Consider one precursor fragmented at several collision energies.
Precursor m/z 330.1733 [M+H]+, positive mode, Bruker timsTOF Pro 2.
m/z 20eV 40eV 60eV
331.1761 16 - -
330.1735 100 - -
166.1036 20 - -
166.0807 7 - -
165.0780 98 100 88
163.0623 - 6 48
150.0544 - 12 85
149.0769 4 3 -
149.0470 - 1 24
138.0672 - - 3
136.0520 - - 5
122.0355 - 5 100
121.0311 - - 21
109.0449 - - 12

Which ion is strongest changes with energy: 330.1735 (C17H21FN5O+) at the low end, 122.0355 (C5H4N3O+) at the high end.
FORMULA	C17H20FN5O
SMILES	CN(C)c1ncc(NC(=O)N2CCCC2c2cccc(F)c2)cn1
NAME	N-[2-(dimethylamino)pyrimidin-5-yl]-2-(3-fluorophenyl)pyrrolidine-1-carboxamide
